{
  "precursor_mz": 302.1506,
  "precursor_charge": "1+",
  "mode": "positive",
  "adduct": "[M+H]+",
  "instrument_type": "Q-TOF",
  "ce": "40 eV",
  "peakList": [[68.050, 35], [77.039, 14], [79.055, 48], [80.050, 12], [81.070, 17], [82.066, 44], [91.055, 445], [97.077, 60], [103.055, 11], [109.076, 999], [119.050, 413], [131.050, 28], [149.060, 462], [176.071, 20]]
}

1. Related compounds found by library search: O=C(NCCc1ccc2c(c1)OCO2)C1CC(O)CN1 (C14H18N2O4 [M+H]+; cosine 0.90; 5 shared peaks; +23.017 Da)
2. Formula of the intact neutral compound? C16H19N3O3
3. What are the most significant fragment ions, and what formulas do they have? 149.060 C9H9O2+; 109.076 C6H9N2+; 91.055 C7H7+
4. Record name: N-[2-(1,3-dioxaindan-5-yl)ethyl]-2-(3,5-dimethyl-1H-pyrazol-1-yl)acetamide
5. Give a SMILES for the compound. Cc1cc(C)n(CC(=O)NCCc2ccc3c(c2)OCO3)n1
